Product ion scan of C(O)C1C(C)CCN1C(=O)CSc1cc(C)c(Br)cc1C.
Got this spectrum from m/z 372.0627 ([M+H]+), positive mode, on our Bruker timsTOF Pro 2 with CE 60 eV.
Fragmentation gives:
- MAJOR [over 30%]: 98.0969 [C6H12N+]; 116.1075 [C6H14NO+]; 149.0427 [C9H9S+]; 150.0501 [C9H10S+]
- MODERATE [5 to 30%]: 79.0550 [C6H7+]; 81.0705 [C6H9+]; 82.0659 [C5H8N+]; 83.0741 [C5H9N+]; 96.0815 [C6H10N+]; 106.0784 [C8H10+]; 126.0917 [C7H12NO+]; 135.0269 [C8H7S+]
CCS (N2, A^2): 174.0
